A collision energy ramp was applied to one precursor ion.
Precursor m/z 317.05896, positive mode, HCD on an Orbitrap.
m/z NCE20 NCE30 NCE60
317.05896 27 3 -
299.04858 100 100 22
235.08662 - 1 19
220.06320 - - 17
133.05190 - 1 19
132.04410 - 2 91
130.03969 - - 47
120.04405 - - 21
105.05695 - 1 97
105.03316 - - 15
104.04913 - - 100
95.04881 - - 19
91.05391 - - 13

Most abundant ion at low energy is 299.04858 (C15H11N2O3S+); at high energy it is 104.04913 (C7H6N+).
Precursor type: [M+H]+
Top-ranked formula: C15H12N2O4S
Suggested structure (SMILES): c1cccc2c1S(=O)(=O)N=C2N(C)c1ccccc1C(=O)O
